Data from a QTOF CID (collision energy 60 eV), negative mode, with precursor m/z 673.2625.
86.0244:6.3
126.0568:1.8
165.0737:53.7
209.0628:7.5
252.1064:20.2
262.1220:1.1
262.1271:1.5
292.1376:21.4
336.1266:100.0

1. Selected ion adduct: [2M-H]-
2. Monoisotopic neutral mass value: 337.1348
3. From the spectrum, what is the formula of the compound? C17H23NO4S
4. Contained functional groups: carboxylic acid, amide, morpholine, thiophene
5. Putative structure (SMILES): c1(C2(C(=O)N3CCOC(CC(=O)O)C3)CCCCC2)cccs1
